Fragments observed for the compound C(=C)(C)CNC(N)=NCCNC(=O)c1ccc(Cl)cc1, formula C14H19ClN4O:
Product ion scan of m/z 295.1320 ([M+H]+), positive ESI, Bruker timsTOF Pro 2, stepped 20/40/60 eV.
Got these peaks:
```text
    m_z 75.0234, int 0.02
    m_z 111.0003, int 0.44
    m_z 114.1035, int 0.08
    m_z 138.9959, int 1.00
    m_z 182.0379, int 0.99
    m_z 199.0642, int 0.10
    m_z 224.0593, int 0.05
    m_z 278.1066, int 0.14
    m_z 295.1323, int 0.58
```
CCS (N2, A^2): 174.8
